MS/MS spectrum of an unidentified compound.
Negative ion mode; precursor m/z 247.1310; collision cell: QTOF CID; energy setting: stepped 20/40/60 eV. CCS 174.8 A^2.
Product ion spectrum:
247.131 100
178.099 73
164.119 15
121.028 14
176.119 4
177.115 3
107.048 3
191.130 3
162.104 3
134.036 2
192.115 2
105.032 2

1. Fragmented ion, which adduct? [M-H]-
2. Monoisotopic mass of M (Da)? 248.1386
3. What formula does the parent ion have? C11H15N6O-
4. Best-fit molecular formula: C11H16N6O
5. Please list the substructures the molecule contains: amide; pyrazole
6. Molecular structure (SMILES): CC(C)CCc1cc(NC(=O)c2c[nH]nn2)[nH]n1
